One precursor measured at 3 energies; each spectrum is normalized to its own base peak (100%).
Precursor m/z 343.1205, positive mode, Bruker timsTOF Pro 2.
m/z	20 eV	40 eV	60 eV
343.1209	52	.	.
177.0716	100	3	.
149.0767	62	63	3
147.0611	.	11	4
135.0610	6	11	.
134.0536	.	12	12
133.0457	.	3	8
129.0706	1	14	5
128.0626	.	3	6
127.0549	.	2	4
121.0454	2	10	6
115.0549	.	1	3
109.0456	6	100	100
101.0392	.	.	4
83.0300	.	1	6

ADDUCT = [M+H]+
FRAGMENTS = 149.0767 C10H10F+; 147.0611 C10H8F+; 135.0610 C9H8F+; 109.0456 C7H6F+
FORMULA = C17H15FN4O3
SMILES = n1c(-c2cn(C)c(=O)[nH]c2=O)noc1C1(Cc2ccc(F)cc2)CC1
